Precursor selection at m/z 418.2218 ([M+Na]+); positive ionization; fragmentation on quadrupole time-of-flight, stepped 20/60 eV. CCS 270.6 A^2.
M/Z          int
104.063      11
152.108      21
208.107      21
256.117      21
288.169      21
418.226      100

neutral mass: 395.2321
formula: C22H29N5O2
fragments: 256.117 C11H15N5NaO+, 152.108 C9H14NO+, 104.063 C8H8+
name: 1-[7-(1-methyl-1H-1,2,4-triazole-3-carbonyl)-2,7-diazaspiro[4.4]nonan-2-yl]-3-phenylpentan-1-one
smiles: CCC(CC(=O)N1CCC2(CCN(C(=O)c3ncn(C)n3)C2)C1)c1ccccc1
